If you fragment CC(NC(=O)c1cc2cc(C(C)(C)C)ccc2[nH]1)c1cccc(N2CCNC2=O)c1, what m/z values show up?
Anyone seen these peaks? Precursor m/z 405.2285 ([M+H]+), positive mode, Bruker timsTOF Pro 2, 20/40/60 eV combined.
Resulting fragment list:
- large: 189.1028
- medium: 118.0655, 146.0968
- small: 91.0547, 117.0598, 119.0733, 131.0729, 132.0806, 133.0889, 144.0812, 200.1074, 388.2026
